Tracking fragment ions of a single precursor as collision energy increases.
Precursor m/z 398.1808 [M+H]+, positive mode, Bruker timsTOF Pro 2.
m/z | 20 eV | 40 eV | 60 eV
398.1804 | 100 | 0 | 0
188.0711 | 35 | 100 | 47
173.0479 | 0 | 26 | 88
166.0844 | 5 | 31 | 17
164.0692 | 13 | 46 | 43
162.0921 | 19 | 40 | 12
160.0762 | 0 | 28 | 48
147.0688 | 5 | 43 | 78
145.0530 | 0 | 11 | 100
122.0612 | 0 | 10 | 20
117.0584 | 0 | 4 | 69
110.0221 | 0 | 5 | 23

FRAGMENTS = 166.0844 C7H11F3N+; 164.0692 C7H9F3N+; 110.0221 C3H3F3N+
FORMULA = C18H22F3N5O2
SMILES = COc1ccc(-n2nnc(C(=O)NCC3CCN(CC(F)(F)F)C3)c2C)cc1
